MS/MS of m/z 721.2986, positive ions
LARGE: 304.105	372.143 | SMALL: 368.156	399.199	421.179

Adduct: [2M+Na]+
What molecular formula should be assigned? C19H19N5O2
Formula, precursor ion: C38H38N10NaO4+
Fragment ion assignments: 372.143 C19H19N5NaO2+
Instrument: Bruker timsTOF Pro 2
Which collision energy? 40 eV
Collision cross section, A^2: 264.2
